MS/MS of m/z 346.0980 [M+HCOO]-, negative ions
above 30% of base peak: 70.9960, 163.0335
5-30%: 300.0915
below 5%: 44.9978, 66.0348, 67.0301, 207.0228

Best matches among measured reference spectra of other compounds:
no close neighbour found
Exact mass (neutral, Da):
301.0997
What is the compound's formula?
C14H15N5OS
Functional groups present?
amide, pyrazole, thiazole
Structure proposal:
Cc1nc(-n2cccc2)sc1C(=O)NCCn1cccn1
MS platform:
Orbitrap ID-X, MSn scans merged into one pseudo-MS2
Energy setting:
NCE 15/20/40/60 merged
